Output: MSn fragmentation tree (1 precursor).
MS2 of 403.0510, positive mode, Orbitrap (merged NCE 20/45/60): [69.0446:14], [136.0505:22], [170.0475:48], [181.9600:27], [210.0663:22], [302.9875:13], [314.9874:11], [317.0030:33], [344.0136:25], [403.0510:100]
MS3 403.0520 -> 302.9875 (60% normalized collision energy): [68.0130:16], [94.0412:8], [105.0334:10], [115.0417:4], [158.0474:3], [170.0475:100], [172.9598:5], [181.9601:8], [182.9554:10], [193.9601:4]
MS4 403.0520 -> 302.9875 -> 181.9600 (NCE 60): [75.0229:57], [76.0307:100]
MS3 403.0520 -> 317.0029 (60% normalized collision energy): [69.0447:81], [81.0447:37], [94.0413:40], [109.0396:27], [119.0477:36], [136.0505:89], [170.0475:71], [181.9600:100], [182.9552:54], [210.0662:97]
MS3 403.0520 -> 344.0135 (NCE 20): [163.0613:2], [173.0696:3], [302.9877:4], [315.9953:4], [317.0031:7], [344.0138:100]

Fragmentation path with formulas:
C16H16BrN6O2+ -(C2H5NO)-> C14H11BrN5O+
{"adduct": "[M+H]+", "formula": "C16H15BrN6O2", "smiles": "CNC(=O)Cn1cc(Nc2cc(Oc3ccccc3Br)ncn2)cn1"}
